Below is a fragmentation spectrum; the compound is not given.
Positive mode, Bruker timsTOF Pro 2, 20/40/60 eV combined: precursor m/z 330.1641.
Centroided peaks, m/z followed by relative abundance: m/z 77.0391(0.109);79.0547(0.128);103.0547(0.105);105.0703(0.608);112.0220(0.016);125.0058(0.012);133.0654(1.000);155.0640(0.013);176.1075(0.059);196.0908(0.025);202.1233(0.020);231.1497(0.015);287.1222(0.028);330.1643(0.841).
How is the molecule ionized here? [M+H]+. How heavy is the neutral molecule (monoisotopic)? 329.1562. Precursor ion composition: C18H24N3OS+. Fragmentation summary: 176.1075 C11H14NO+; 133.0654 C9H9O+; 105.0703 C8H9+; 103.0547 C8H7+; 79.0547 C6H7+; 77.0391 C6H5+. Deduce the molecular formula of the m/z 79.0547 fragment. C6H7+. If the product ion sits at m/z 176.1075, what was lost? C7H10N2S. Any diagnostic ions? 77.0391 = phenyl. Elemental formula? C18H23N3OS. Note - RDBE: 9. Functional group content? amide; tertiary amine; benzene ring; piperazine; thiazole. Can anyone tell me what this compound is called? 1-(3,5-dimethylbenzoyl)-4-[2-(1,3-thiazol-4-yl)ethyl]piperazine. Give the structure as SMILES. C1CN(CCc2cscn2)CCN1C(=O)c1cc(C)cc(C)c1.
